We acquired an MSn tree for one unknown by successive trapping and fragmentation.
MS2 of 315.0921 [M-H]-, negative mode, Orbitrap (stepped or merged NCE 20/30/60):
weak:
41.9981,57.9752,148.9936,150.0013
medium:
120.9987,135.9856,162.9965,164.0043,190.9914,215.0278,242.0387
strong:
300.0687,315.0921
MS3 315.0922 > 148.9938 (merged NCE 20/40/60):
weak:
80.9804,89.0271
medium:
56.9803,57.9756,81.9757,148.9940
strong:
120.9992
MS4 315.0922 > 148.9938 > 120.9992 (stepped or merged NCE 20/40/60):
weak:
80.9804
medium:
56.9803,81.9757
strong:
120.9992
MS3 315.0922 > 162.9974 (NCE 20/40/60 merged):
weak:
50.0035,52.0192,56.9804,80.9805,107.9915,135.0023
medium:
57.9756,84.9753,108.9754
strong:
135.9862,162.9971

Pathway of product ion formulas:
C15H15N4O2S- -(C8H12N3O)-> C7H3NOS- -(CO)-> C6H3NS-
C15H15N4O2S- -(C8H12N2O)-> C7H3N2OS-
Question: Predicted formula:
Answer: C15H16N4O2S
Question: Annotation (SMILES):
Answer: CCn1nc(C)cc1C(=O)Nc1nc2ccc(OC)cc2s1
